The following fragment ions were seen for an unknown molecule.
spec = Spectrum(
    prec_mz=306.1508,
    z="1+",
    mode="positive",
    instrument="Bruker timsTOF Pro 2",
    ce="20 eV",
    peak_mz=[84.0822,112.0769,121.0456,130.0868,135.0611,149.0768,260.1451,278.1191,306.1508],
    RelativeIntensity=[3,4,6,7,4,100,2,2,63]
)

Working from [M+H]+: M = 306.1508 - 1.0073 = 305.1435 Da.
formula_candidates=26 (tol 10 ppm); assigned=C17H20FNO3; error=+2.6 ppm; rdbe=8
With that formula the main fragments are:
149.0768 C10H10F+, loss of C7H11NO3
135.0611 C9H8F+, loss of C8H13NO3
130.0868 C6H12NO2+, loss of C11H9FO
121.0456 C8H6F+, loss of C9H15NO3
112.0769 C6H10NO+, loss of C11H11FO2
The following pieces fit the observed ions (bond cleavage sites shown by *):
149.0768 *C1(c2ccc(F)cc2)CCC1
130.0868 *N1CCC(C)(C(=O)O)C1
Solution: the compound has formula C17H20FNO3 and SMILES CC1(C(=O)O)CCN(C(=O)C2(c3ccc(F)cc3)CCC2)C1.
